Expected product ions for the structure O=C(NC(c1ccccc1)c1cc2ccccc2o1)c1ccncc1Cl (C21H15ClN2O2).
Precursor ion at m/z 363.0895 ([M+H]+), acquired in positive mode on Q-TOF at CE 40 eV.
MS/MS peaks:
HIGH (above 30% of base peak): 207.0811 [C15H11O+] | MID (5-30%): 114.0108 [C5H5ClN+], 178.0778 [C14H10+], 179.0862 [C14H11+], 222.0917 [C15H12NO+] | LOW (below 5%): 104.0498 [C7H6N+]
